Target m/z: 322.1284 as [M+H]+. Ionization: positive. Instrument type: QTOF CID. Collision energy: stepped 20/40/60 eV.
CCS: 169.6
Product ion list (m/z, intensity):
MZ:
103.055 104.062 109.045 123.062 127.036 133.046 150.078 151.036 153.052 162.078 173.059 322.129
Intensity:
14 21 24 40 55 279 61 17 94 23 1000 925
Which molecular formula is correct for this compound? C15H14F3N5
Candidate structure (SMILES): Cc1cc(C(F)(F)F)ccc1CNc1ncnc2c1ncn2C
